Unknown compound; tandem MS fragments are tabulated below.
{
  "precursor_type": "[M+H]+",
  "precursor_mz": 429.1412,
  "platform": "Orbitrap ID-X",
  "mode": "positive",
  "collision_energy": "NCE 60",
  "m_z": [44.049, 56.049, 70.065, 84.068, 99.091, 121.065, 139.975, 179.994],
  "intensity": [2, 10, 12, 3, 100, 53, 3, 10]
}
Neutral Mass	428.1341
Precursor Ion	C21H25N4O2S2+
Fragments	121.065 C8H9O+, 99.091 C5H11N2+, 70.065 C4H8N+
Diagnostic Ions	121.065 = methoxybenzyl
Formula	C21H24N4O2S2
Rdbe	12
Groups	methoxy, tertiary amine, urea, benzene ring, piperazine, thiophene, thiazole
Smiles	COc1ccc(CNC(=O)N2CCN(Cc3nc(-c4cccs4)cs3)CC2)cc1
